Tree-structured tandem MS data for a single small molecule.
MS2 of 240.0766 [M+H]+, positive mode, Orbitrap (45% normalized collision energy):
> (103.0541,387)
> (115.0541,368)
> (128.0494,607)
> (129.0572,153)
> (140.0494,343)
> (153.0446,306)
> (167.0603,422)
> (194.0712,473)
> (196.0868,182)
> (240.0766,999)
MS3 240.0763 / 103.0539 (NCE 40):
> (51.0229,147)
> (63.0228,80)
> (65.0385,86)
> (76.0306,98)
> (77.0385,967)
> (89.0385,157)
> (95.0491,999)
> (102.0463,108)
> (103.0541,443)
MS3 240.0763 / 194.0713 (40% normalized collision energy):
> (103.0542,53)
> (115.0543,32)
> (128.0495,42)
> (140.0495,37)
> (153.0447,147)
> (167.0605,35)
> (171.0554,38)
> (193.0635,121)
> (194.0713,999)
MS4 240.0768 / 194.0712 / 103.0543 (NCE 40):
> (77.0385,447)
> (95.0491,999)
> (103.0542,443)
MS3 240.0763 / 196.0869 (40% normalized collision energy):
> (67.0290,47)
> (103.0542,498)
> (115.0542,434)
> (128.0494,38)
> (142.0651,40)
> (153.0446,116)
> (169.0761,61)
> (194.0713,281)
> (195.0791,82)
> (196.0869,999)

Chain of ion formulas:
C13H10N3O2+, minus CH2O2 gives C12H8N3+
C13H10N3O2+, minus CO2 gives C12H10N3+
Neutral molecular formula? C13H9N3O2. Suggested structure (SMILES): O=C(O)c1cc2nccc(-c3ccccc3)n2n1.
